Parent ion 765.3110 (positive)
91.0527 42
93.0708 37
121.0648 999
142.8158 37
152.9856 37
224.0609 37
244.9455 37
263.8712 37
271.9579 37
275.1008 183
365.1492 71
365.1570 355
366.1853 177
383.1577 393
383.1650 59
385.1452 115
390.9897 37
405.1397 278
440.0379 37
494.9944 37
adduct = [2M+H]+
formula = C21H22N2O5
diagnostic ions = 121.0648 = methoxybenzyl; 91.0527 = benzyl/tropylium
rdbe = 12
smiles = COc1ccc(CN2CC(C(=O)NCc3cccc(C(=O)O)c3)CC2=O)cc1
instrument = Bruker timsTOF Pro 2
collision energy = stepped 20/40/60 eV
ccs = 260.2
